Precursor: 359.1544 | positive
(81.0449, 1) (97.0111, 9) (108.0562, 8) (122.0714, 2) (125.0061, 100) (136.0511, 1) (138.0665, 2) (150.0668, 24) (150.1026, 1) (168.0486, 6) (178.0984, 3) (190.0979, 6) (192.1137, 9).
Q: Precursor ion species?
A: [M+H]+
Q: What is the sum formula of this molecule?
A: C18H22N4O2S
Q: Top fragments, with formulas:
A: 192.1137 C10H14N3O+, 190.0979 C10H12N3O+, 168.0486 C8H10NOS+, 150.0668 C7H8N3O+, 125.0061 C6H5OS+, 108.0562 C5H6N3+, 97.0111 C5H5S+
Q: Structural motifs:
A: amide, morpholine, pyrrolidine, thiophene, pyrimidine
Q: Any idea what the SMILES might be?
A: Cc1ccsc1C(=O)N1CCOC(c2ccnc(N3CCCC3)n2)C1
Q: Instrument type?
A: Bruker timsTOF Pro 2
Q: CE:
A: 60 eV
Q: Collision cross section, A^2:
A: 183.5
